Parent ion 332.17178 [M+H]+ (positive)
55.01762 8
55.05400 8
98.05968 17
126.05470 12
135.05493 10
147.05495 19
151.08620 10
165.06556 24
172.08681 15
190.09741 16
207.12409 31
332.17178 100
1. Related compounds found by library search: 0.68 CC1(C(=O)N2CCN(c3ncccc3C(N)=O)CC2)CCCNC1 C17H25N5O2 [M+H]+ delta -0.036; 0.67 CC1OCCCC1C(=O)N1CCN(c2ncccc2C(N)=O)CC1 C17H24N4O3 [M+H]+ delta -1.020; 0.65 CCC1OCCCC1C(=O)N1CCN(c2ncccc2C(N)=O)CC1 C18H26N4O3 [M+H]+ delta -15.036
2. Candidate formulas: C16H21N5O3 (+0.2 ppm), C14H23F2N5S (+0.8 ppm), C12H25F3N3O2P (+2.6 ppm); 19 CHNOPSFCl formulas within 5 ppm
3. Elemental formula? C16H21N5O3
4. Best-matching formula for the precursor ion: C16H22N5O3+
5. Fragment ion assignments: 207.12409 C10H15N4O+, 190.09741 C10H12N3O+, 165.06556 C8H9N2O2+, 147.05495 C8H7N2O+, 98.05968 C5H8NO+
6. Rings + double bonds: 9
7. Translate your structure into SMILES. c1(C(N)=O)cccnc1N1CCN(C(=O)C2CCNC(=O)C2)CC1
8. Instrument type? Orbitrap ID-X
9. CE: stepped or merged NCE 15/20/60
